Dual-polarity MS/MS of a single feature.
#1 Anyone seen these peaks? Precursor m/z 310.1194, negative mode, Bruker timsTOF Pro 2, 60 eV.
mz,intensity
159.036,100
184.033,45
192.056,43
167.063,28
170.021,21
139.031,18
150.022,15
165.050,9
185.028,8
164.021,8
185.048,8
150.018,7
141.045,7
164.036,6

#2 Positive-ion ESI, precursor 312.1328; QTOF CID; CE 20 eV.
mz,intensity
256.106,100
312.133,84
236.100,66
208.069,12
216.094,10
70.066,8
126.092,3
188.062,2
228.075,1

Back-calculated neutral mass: 311.1267 from 310.1194 as [M-H]-; 311.1255 from 312.1328 as [M+H]+.
Neutral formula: C15H16F3N3O. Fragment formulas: from the [M-H]- precursor, 185.048 C9H6F3N-; 159.036 C9H4FN2-. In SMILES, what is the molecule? CCC(=O)N1CCC(Nc2cc(C#N)ccc2C(F)(F)F)C1.
